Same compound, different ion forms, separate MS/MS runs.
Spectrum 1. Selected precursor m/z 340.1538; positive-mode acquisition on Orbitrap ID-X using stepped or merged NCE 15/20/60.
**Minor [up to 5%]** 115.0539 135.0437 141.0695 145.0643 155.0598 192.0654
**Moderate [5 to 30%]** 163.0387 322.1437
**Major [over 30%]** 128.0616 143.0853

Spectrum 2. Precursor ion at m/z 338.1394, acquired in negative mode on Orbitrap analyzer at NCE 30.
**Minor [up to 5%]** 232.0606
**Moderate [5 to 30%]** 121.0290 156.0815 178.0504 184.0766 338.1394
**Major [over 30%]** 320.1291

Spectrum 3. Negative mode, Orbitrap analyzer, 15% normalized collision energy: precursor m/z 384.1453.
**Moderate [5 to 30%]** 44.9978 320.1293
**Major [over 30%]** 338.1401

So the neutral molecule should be 339.1465 from 340.1538 as [M+H]+, 339.1467 from 338.1394 as [M-H]-, 339.1471 from 384.1453 as [M+HCOO]-.
FORMULA: C20H21NO4
FRAGMENTS: from the [M+HCOO]- precursor, 338.1401 C20H20NO4-; 320.1293 C20H18NO3-; 44.9978 CHO2-
SMILES: COC(=O)c1ccc(C(=O)NCC2(O)CCc3ccccc3C2)cc1
